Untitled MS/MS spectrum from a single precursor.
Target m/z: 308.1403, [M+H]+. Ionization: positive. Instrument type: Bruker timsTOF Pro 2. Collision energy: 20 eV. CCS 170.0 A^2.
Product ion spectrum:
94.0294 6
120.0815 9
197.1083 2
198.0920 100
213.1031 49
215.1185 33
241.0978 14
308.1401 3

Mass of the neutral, [M+H]+ basis: 308.1403 - 1.0073 = 307.1330 Da
Against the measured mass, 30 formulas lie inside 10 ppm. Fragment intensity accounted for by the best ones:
C10H19ClFN7O +2.1 ppm, 100%
C9H19FN7O2P +2.7 ppm, 100%
C18H17N3O2 +3.1 ppm, 100%
C8H15F2N9O2 +4.4 ppm, 100%
Coverage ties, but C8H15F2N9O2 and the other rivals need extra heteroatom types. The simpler C18H17N3O2 is right (+3.1 ppm; RDBE 12).
Explained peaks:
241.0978 C14H13N2O2+, loss of C4H5N
215.1185 C13H15N2O+, loss of C5H3NO
213.1031 C13H13N2O+, loss of C5H5NO
198.0920 C13H12NO+, loss of C5H6N2O
120.0815 C8H10N+, loss of C10H8N2O2
94.0294 C5H4NO+, loss of C13H14N2O
Correct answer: O=C(NC(Cn1ccccc1=O)c1ccccc1)c1ccc[nH]1 with formula C18H17N3O2
